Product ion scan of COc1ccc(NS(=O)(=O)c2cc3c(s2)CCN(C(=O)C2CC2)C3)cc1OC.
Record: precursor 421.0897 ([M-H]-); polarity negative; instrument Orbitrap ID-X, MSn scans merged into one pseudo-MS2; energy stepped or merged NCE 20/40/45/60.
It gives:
"63.024","18"
"84.045","17"
"85.029","76"
"109.012","65"
"206.064","100"
"300.069","18"
"391.042","59"
"421.090","33"
